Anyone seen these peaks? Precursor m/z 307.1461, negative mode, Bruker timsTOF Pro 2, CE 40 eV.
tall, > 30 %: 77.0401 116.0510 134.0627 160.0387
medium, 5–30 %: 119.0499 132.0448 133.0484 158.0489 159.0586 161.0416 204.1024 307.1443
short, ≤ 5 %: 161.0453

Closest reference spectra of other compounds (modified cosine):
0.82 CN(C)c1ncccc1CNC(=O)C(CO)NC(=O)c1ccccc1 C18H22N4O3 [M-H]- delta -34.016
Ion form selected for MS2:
[M-H]-
Which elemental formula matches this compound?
C19H20N2O2
Label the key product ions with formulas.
160.0387 C9H6NO2-, 116.0510 C8H6N-, 77.0401 C6H5-
The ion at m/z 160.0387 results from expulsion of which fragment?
C10H13N
Putative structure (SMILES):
O=C(CNC(=O)c1ccccc1)NC(c1ccccc1)C1CC1
